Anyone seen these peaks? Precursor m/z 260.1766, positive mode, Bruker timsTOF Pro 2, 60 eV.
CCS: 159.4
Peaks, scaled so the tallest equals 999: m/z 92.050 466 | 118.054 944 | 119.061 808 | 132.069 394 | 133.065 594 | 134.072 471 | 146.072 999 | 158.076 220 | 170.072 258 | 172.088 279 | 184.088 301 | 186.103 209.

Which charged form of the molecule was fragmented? [M+H]+
Top-ranked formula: C15H21N3O
Assigned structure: CCC1(CO)CCCN(c2nc3ccccc3[nH]2)C1
Give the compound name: [1-(1H-1,3-benzodiazol-2-yl)-3-ethylpiperidin-3-yl]methanol
